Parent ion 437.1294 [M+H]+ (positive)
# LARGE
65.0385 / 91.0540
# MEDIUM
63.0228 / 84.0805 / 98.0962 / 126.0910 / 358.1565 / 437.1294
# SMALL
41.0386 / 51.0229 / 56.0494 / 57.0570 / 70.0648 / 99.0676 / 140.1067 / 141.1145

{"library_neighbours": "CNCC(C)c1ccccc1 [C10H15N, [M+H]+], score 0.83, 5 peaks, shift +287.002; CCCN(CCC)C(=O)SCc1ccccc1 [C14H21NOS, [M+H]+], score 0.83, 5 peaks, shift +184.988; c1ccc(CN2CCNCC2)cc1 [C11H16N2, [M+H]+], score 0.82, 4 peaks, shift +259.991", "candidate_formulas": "C21H25ClN2O4S (-0.5 ppm), C15H17F5N8S (+1.0 ppm), C22H18ClFN6O (+1.5 ppm); 133 CHNOPSFCl formulas within 5 ppm", "formula": "C21H25ClN2O4S", "fragments": "91.0540 C7H7+; 84.0805 C5H10N+; 65.0385 C5H5+", "smiles": "O=C(COc1ccc(S(=O)(=O)NCc2ccccc2)cc1Cl)N1CCCCCC1", "instrument": "Orbitrap ID-X, MSn scans merged into one pseudo-MS2", "collision_energy": "merged NCE 20/30/40/60"}
